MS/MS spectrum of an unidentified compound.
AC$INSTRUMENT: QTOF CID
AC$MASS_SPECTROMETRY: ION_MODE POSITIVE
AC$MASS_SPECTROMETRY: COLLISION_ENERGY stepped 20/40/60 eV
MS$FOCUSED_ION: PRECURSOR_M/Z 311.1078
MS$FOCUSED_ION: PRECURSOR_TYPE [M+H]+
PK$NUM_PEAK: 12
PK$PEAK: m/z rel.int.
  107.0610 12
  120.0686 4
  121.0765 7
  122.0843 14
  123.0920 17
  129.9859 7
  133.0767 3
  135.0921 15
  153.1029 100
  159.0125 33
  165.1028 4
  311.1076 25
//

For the [M+H]+ case the neutral comes to 311.1078 - 1.0073 = 310.1005 Da.
Taking C14H16ClFN4O from the 53 candidates at 10 ppm (+2.8 ppm error, RDBE 8).
Annotated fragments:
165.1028 C9H13N2O+, loss of C5H4ClFN2
159.0125 C6H5ClFN2+, loss of C8H12N2O
153.1029 C8H13N2O+, loss of C6H4ClFN2
135.0921 C8H11N2+, loss of C6H6ClFN2O
129.9859 C5H2ClFN+, loss of C9H15N3O
123.0920 C7H11N2+, loss of C7H6ClFN2O
122.0843 C7H10N2+, loss of C7H7ClFN2O
121.0765 C7H9N2+, loss of C7H8ClFN2O
120.0686 C7H8N2+, loss of C7H9ClFN2O
Portions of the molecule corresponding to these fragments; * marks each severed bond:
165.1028 *CC1CCOC1c1nccn1C
159.0125 *CNc1ncc(Cl)cc1F
153.1029 *C1CCOC1c1nccn1C
129.9859 *c1ncc(Cl)cc1F
Hit: 5-chloro-3-fluoro-N-{[(2R,3S)-2-(1-methyl-1H-imidazol-2-yl)oxolan-3-yl]methyl}pyridin-2-amine, C14H16ClFN4O, Cn1ccnc1C1OCCC1CNc1ncc(Cl)cc1F
